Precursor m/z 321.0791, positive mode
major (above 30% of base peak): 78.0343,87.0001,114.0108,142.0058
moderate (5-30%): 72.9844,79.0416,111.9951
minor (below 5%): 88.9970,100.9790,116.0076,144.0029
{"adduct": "[M+H]+", "formula": "C11H17ClN4O3S", "precursor_ion": "C11H18ClN4O3S+", "smiles": "CNS(=O)(=O)N1CCN(C(=O)c2cc(Cl)cn2C)CC1", "instrument": "Bruker timsTOF Pro 2", "collision_energy": "60 eV", "ccs": "165.8"}
